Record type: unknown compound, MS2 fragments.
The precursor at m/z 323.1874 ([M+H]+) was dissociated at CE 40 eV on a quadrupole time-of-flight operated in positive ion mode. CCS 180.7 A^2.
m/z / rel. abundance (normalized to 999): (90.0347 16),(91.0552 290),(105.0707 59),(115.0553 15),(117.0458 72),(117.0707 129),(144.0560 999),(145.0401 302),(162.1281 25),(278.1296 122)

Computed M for [M+H]+: 323.1874 - 1.0073 = 322.1801
Elemental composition C19H22N4O (+2.4 ppm, RDBE 11), picked from 25 formulas within 10 ppm.
Proposed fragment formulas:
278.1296 C17H16N3O+, loss of dimethylamine or ethylamine (C2H7N)
145.0401 C8H5N2O+, loss of C11H18N2
144.0560 C8H6N3+, loss of C11H17NO
117.0707 C9H9+, loss of C10H14N4O
117.0458 C7H5N2+, loss of C12H18N2O
105.0707 C8H9+, loss of C11H14N4O
91.0552 C7H7+, loss of C12H16N4O; benzyl/tropylium
For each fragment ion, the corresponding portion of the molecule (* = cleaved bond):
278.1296 *CC(Cc1ccccc1)NC(=O)c1cccc2cn[nH]c12
145.0401 *C(=O)c1cccc2cn[nH]c12
117.0707 *CC(*)Cc1ccccc1
117.0458 *c1cccc2cn[nH]c12
It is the C19H22N4O compound drawn as c1ccccc1CC(CN(C)C)NC(=O)c1cccc2cn[nH]c12.
